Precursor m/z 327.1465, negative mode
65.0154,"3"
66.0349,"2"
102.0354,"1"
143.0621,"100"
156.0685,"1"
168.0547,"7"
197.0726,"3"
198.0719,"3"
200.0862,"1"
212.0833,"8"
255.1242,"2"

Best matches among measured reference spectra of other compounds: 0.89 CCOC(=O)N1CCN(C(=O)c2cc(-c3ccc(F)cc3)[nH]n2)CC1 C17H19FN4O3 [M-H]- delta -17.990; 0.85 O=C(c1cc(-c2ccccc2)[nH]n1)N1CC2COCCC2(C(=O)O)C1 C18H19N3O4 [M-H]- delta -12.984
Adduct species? [M-H]-
Formulas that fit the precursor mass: C17H20N4O3 (+0.7 ppm), C10H25N4O6P (+7.9 ppm), C14H24N4O3S (-9.6 ppm); 45 CHNOPSFCl formulas within 10 ppm
MolecularFormula: C17H20N4O3
Index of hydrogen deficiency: 10
Structure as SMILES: CCOC(=O)N1CCN(C(=O)c2cc(-c3ccccc3)[nH]n2)CC1
What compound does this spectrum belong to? ethyl 4-(5-phenyl-1H-pyrazole-3-carbonyl)piperazine-1-carboxylate
MS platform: Bruker timsTOF Pro 2
CE: 60 eV
Collision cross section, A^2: 188.5
